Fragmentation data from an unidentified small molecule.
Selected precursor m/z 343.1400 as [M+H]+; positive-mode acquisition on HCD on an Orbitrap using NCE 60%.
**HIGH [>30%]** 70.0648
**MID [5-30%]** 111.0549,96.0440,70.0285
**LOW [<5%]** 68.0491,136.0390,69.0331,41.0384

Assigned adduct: [M+H]+. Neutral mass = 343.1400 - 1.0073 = 342.1327 Da.
5 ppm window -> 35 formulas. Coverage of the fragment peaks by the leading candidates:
C17H18N4O4 -0.2 ppm, 100%
C10H18N10O2S -2.2 ppm, 100%
C12H19ClN8O2 +2.3 ppm, 100%
Rather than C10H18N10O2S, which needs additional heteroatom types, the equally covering C17H18N4O4 is selected (-0.2 ppm, RDBE 11).
Fragment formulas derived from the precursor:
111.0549 C5H7N2O+, loss of C12H12N2O3
96.0440 C5H6NO+, loss of C12H13N3O3
70.0648 C4H8N+, loss of C13H11N3O4; pyrrolinium (proline/pyrrolidine immonium)
70.0285 C3H4NO+, loss of C14H15N3O3
Explained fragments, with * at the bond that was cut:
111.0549 *Oc1ccnc(C)n1
96.0440 *C(=O)N1CCC(*)C1
70.0648 *C1CCN(*)C1
Spectrum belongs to N-(2H-1,3-benzodioxol-5-yl)-3-[(2-methylpyrimidin-4-yl)oxy]pyrrolidine-1-carboxamide (C17H18N4O4); structure given as C1C(Oc2ccnc(C)n2)CCN1C(=O)Nc1ccc2c(c1)OCO2.
